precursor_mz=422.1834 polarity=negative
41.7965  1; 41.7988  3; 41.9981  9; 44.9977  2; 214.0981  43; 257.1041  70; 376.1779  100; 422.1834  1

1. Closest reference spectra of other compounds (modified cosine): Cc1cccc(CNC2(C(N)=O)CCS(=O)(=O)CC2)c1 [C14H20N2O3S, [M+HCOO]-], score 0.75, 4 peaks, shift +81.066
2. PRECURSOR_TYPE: [M+HCOO]-
3. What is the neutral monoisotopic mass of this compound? 377.1852
4. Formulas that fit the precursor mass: C21H23N5O2 (+0.1 ppm), C14H29F2NO8 (-2.5 ppm), C11H29FN5O6P (+3.3 ppm); 30 CHNOPSFCl formulas within 5 ppm
5. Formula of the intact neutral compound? C21H23N5O2
6. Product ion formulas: 376.1779 C21H22N5O2-; 257.1041 C13H13N4O2-; 214.0981 C12H12N3O-; 41.9981 CNO-
7. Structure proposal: Cc1cnccc1CCNC(=O)Nc1cccc(-c2n[nH]c3c2COCC3)c1
8. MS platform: Orbitrap ID-X
9. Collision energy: NCE 15%
